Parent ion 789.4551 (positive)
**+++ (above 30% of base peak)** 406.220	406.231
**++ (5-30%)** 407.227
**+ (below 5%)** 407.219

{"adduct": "[2M+Na]+", "neutral_mass": "383.2321", "formula": "C21H29N5O2", "instrument": "Bruker timsTOF Pro 2", "collision_energy": "40 eV"}
